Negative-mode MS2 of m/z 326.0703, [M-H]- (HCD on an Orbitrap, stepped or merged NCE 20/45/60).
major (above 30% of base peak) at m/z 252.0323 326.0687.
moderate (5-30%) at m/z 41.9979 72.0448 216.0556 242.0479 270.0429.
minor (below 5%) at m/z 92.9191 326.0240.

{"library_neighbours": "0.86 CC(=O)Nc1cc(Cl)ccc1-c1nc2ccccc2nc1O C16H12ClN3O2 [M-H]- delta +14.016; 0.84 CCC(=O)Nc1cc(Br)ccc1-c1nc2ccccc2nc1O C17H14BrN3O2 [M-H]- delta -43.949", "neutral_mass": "327.0775", "formula": "C17H14ClN3O2", "fragments": "270.0429 C14H9ClN3O-; 252.0323 C14H7ClN3-; 41.9979 CNO-", "groups": "amide, benzene ring, aryl chloride", "smiles": "CCC(=O)Nc1ccccc1-c1nc2cc(Cl)ccc2[nH]c1=O"}
